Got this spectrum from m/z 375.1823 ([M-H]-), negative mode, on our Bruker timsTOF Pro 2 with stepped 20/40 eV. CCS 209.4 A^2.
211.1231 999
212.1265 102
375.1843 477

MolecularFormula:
C22H24N4O2
What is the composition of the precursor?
C22H23N4O2-
Structure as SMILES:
c1(=O)ccc(NC(=O)c2nn(-c3ccc(C)cc3C)c3c2CCC3)cn1CC
